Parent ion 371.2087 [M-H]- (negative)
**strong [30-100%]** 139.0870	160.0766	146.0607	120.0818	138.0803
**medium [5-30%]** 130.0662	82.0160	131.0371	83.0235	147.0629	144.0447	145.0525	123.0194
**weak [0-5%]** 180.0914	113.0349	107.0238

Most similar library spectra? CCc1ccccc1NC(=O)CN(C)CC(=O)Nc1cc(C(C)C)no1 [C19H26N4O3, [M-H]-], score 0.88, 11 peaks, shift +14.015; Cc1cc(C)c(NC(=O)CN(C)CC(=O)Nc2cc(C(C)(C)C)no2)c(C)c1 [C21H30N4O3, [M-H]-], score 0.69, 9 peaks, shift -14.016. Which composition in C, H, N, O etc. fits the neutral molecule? C20H28N4O3. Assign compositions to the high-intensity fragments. 160.0766 C10H10NO-, 146.0607 C9H8NO-, 139.0870 C7H11N2O-, 138.0803 C7H10N2O-, 130.0662 C9H8N-, 120.0818 C8H10N-, 83.0235 C3H3N2O-, 82.0160 C3H2N2O-. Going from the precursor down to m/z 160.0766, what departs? C10H17N3O2. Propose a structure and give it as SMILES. CN(CC(=O)Nc1cc(C(C)(C)C)no1)CC(=O)Nc1ccccc1CC. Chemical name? N-(3-tert-butyl-1,2-oxazol-5-yl)-2-({[(2-ethylphenyl)carbamoyl]methyl}(methyl)amino)acetamide. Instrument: Bruker timsTOF Pro 2. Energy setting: 60 eV. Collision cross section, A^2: 197.4.
